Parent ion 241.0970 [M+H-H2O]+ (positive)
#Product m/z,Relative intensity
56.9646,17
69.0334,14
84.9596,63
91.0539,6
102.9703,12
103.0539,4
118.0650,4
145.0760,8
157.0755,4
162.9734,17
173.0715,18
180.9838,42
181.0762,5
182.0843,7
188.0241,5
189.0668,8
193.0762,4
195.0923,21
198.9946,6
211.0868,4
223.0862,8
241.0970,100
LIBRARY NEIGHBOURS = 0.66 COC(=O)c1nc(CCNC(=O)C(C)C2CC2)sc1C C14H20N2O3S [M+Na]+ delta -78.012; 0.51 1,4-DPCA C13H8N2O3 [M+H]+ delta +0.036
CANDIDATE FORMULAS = C14H14N2O3 (-0.6 ppm), C6H16ClFN6O2 (-1.7 ppm), C7H20ClN4O2P (-3.7 ppm); 12 CHNOPSFCl formulas within 5 ppm
FORMULA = C14H14N2O3
FRAGMENTS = 223.0862 C14H11N2O+; 211.0868 C13H11N2O+; 195.0923 C13H11N2+; 182.0843 C12H10N2+; 181.0762 C12H9N2+; 173.0715 C10H9N2O+; 145.0760 C9H9N2+; 69.0334 C4H5O+
NEUTRAL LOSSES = H2O (water) to 223.0862; CH2O (formaldehyde) to 211.0868; CH2O2 (formic acid (or H2O + CO)) to 195.0923
SMILES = O=C(O)C1CCOC1c1nccn1-c1ccccc1
INSTRUMENT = Orbitrap ID-X
COLLISION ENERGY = merged NCE 20/45/60
